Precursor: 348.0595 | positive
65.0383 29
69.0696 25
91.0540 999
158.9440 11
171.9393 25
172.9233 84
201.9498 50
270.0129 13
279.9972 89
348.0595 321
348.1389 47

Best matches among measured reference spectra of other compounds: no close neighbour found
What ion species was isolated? [M+H]+
Give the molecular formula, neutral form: C17H18BrNO2
Give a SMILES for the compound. O=C(c1ccc(Br)o1)N(Cc1ccccc1)CC1CCC1
Instrument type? Orbitrap ID-X
CE: NCE 20/30/60 merged
